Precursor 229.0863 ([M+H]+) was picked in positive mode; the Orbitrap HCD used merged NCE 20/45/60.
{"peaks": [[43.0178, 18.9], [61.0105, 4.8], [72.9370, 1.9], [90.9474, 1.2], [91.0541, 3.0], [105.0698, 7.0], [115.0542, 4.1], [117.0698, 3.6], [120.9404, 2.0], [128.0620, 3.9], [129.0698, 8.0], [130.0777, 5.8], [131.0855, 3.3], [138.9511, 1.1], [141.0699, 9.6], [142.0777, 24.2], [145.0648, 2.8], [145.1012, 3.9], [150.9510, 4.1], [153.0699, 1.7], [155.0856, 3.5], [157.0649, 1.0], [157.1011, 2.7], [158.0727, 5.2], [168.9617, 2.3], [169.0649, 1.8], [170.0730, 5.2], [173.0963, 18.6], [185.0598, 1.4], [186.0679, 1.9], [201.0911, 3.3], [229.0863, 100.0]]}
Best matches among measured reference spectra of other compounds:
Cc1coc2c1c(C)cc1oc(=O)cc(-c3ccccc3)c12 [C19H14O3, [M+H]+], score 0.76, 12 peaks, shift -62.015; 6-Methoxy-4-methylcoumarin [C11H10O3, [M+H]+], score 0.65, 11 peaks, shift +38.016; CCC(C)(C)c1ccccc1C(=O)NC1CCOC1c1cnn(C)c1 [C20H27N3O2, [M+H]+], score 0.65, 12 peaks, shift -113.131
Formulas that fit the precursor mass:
C5H14FN4O3P (+1.2 ppm), C7H12N6OS (-1.3 ppm), C14H12O3 (+1.7 ppm), C7H18ClN2O2P (-1.8 ppm), C6H16N2O5S (+4.5 ppm); 10 CHNOPSFCl formulas within 5 ppm
Which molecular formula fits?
C14H12O3
Which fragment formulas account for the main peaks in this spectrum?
201.0911 C13H13O2+, 170.0730 C12H10O+
Q: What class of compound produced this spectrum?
Furanocoumarins
Structure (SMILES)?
Cc1cc2cc3c(C)cc(=O)oc3c(C)c2o1
Chemical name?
trioxsalen
Where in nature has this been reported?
Apium graveolens
